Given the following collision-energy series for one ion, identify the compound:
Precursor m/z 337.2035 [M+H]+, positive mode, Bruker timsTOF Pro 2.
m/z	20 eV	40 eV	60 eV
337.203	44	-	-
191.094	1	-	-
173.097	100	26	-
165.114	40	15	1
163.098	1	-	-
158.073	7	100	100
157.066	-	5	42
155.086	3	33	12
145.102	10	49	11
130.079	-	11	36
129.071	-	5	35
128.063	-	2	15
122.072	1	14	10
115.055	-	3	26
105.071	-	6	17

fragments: 173.097 C12H13O+, 165.114 C8H13N4+, 157.066 C11H9O+, 155.086 C12H11+, 145.102 C11H13+, 130.079 C10H10+, 129.071 C10H9+, 128.063 C10H8+
formula: C20H24N4O
smiles: Cc1ccc(C2CC2C(=O)N2CCN(c3cnccn3)CC2)cc1C
name: 2-{4-[2-(3,4-dimethylphenyl)cyclopropanecarbonyl]piperazin-1-yl}pyrazine
